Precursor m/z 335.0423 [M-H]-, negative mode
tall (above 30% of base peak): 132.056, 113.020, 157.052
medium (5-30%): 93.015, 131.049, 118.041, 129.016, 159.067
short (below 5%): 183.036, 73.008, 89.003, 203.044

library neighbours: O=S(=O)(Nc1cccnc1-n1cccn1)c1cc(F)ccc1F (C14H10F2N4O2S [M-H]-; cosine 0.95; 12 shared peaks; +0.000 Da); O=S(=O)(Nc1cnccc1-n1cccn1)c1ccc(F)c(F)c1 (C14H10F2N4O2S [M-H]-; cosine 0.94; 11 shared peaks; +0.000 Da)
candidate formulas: C9H13F4N2O5P (-0.7 ppm), C14H10F2N4O2S (+1.0 ppm), C9H8F4N8S (-9.8 ppm); 114 CHNOPSFCl formulas within 10 ppm
formula: C14H10F2N4O2S
fragments: 157.052 C8H5N4-; 113.020 C6H3F2-; 93.015 C6H2F-
rdbe: 11
smiles: O=S(=O)(Nc1cccnc1-n1cccn1)c1cc(F)cc(F)c1
instrument: Bruker timsTOF Pro 2
collision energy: 60 eV
ccs: 166.6
